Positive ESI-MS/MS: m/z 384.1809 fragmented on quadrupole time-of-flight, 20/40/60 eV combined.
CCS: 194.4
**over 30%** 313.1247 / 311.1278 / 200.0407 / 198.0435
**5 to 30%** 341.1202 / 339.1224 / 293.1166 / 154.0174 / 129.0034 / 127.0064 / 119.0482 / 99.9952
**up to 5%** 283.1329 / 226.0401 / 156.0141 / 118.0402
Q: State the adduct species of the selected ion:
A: [M+H]+
Q: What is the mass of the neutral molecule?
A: 383.1724
Q: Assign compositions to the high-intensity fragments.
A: 339.1224 C15H20ClN4O3+, 311.1278 C14H20ClN4O2+, 293.1166 C14H18ClN4O+, 198.0435 C8H9ClN3O+, 154.0174 C6H5ClN3+
Q: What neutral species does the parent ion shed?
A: C2H7N (dimethylamine or ethylamine) to 339.1224
Q: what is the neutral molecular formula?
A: C17H26ClN5O3
Q: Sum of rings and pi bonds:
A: 7
Q: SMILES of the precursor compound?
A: CC(C)CC(NC(=O)c1nc(N2CCOCC2)ncc1Cl)C(=O)N(C)C
